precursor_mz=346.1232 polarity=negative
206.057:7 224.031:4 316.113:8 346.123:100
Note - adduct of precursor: [M-H]-. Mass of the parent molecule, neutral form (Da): 347.1304. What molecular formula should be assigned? C17H21N3O3S. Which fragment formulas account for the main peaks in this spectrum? 316.113 C16H18N3O2S-. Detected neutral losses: CH2O (formaldehyde) to 316.113. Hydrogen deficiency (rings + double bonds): 9. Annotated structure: CS(=O)(=O)C1CCCN(C(=O)c2cnn(-c3ccccc3)c2)CC1. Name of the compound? 4-methanesulfonyl-1-(1-phenyl-1H-pyrazole-4-carbonyl)azepane. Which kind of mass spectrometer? Orbitrap ID-X. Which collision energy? NCE 20.
